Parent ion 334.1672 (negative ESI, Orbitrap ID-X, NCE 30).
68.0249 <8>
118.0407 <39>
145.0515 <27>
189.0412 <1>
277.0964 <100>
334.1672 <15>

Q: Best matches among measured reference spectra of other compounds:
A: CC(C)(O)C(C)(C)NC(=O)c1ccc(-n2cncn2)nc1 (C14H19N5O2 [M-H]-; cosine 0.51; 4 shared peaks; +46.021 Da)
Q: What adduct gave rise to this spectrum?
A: [M-H]-
Q: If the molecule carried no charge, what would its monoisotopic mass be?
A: 335.1746
Q: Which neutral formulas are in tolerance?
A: C19H21N5O (-0.4 ppm), C11H25N7O3S (+1.5 ppm), C18H25NO5 (+3.6 ppm), C16H27F2NO2S (+4.2 ppm); 13 CHNOPSFCl formulas within 5 ppm
Q: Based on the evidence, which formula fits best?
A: C19H21N5O
Q: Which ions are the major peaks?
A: 277.0964 C15H11N5O-; 145.0515 C7H5N4-; 68.0249 C2H2N3-
Q: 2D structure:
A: CC(C)(C)C(NC(=O)c1ccnc(-n2cncn2)c1)c1ccccc1
